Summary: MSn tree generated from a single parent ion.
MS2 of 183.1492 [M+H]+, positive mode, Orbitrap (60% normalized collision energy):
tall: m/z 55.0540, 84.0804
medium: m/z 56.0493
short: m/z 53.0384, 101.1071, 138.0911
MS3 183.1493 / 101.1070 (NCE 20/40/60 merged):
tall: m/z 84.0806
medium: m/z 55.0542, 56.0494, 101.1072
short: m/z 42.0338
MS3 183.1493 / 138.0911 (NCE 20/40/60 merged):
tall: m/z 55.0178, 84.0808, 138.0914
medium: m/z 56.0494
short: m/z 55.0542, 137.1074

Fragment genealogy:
C10H19N2O+, minus C5H6O gives C5H13N2+
C10H19N2O+, minus C2H7N gives C8H12NO+
{"formula": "C10H18N2O", "smiles": "NC1CCCN(C(=O)C2CCC2)C1"}
